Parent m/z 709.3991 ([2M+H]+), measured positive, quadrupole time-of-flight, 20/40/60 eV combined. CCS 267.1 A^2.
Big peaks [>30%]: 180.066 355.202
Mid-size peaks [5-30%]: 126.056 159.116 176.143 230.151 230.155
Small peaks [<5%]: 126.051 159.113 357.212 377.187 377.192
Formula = C21H26N2O3
Smiles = c1(O)cc(C)n(CCC(=O)N2CCCCC2c2ccc(C)cc2)c(=O)c1
Name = 4-hydroxy-6-methyl-1-{3-[2-(4-methylphenyl)piperidin-1-yl]-3-oxopropyl}-1,2-dihydropyridin-2-one
